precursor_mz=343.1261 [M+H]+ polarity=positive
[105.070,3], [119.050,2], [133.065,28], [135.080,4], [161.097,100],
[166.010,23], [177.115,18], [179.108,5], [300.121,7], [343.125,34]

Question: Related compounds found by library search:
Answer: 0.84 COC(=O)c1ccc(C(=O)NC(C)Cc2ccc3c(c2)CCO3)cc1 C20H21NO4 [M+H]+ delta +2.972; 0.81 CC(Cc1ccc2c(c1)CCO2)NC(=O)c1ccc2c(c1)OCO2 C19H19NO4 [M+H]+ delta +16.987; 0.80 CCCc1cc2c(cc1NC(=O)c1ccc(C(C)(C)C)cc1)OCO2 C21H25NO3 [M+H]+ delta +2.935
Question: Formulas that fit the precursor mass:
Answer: C19H16F2N2O2 (+2.5 ppm), C13H27ClN2O2S2 (-4.2 ppm), C25H14N2 (+9.1 ppm), C17H15F5N2 (+9.6 ppm); 76 CHNOPSFCl formulas within 10 ppm
Question: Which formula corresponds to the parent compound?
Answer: C19H16F2N2O2
Question: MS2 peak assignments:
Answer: 300.121 C18H16F2NO+, 177.115 C11H15NO+, 166.010 C8H2F2NO+, 135.080 C9H11O+, 105.070 C8H9+
Question: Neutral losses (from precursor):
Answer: CHNO (isocyanic acid) to 300.121
Question: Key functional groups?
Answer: amide; nitrile; benzene ring; aryl fluoride
Question: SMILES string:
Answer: C(C)Oc1ccc(C2CC2NC(=O)c2c(F)cc(C#N)cc2F)cc1
Question: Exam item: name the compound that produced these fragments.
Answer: 4-cyano-N-[(1R,2S)-2-(4-ethoxyphenyl)cyclopropyl]-2,6-difluorobenzamide
Question: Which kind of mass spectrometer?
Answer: Bruker timsTOF Pro 2
Question: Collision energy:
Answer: 20 eV
Question: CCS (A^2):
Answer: 195.0
